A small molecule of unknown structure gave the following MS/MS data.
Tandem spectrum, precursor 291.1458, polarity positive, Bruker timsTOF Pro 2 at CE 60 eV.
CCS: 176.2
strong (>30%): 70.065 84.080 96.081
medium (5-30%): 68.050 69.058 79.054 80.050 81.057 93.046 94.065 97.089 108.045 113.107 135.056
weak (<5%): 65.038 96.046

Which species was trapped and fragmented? [M+H]+
Mass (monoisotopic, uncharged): 290.1379
Ion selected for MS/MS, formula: C14H19N4O3+
What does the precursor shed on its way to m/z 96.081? C8H9N3O3
Anyone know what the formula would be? C14H18N4O3
SMILES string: Cc1ccc(-c2noc(CN3CCCCC(N)C3=O)n2)o1
